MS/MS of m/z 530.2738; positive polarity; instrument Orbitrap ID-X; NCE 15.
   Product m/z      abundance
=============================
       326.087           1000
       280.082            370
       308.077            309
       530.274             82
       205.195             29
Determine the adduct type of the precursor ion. [M+H]+. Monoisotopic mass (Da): 529.2676. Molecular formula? C29H39NO8. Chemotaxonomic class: Amino acids, peptides, and analogues. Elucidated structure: COc1cc2c(c(O)c1OCC=C(C)CCC=C(C)CCC=C(C)C)CN(C(CCC(=O)O)C(=O)O)C2=O.
